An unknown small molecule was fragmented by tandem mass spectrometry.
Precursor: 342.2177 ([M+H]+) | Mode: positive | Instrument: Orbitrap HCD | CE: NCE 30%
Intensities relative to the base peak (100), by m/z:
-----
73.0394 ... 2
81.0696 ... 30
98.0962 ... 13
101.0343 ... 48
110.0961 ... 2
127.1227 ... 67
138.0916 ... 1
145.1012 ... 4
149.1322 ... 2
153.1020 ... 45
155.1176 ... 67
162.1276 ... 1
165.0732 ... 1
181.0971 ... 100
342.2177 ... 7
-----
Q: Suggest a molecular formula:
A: C20H27N3O2
Q: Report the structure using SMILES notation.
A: CC1(CNC(=O)N2CC(=O)NC3CCCCC32)Cc2ccccc2C1
